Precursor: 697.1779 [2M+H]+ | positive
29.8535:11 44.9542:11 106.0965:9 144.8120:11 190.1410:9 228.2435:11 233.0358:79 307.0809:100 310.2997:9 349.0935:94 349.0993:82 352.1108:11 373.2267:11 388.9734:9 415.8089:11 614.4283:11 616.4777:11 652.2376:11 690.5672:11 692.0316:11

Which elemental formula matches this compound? C15H16ClF3N2O2
MS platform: Bruker timsTOF Pro 2
Energy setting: 40 eV
CCS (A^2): 230.2
